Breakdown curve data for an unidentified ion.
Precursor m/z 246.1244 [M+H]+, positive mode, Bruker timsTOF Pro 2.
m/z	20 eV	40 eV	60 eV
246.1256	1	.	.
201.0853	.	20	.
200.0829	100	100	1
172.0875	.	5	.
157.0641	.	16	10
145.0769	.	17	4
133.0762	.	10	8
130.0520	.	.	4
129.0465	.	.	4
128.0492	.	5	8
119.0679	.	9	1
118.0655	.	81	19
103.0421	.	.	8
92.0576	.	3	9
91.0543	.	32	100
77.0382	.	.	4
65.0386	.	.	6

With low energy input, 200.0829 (C11H10N3O+) is the prominent product ion; with high energy input, 91.0543 (C7H7+) is.
FORMULA	C13H15N3O2
SMILES	CCOC(=O)c1ncn(-c2ccc(C)cc2)c1N
